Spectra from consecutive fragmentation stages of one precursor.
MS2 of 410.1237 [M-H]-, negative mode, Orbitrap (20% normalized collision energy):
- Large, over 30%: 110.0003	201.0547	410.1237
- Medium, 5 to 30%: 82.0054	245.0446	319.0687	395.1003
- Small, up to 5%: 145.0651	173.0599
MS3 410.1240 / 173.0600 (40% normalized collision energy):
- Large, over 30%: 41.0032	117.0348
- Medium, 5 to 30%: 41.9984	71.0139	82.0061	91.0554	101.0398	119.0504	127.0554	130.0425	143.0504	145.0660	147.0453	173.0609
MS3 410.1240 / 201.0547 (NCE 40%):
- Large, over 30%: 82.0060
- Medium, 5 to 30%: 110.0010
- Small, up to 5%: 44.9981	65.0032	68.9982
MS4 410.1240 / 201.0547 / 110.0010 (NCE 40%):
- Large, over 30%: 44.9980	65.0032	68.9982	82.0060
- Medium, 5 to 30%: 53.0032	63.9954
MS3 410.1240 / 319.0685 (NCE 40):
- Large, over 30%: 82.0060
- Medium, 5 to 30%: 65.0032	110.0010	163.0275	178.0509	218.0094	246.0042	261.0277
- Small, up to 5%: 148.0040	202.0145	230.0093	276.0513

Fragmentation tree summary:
C22H20NO7-, minus C11H11NO5 gives C11H9O2-
C22H20NO7-, minus C10H11NO4 gives C12H9O3-, minus C7H7 gives C5H2O3-
C22H20NO7-, minus C7H7 gives C15H13NO7-
Formula: C22H21NO7
Smiles: COc1cc(NC(=O)c2cc(=O)c(OCc3ccccc3)co2)cc(OC)c1OC
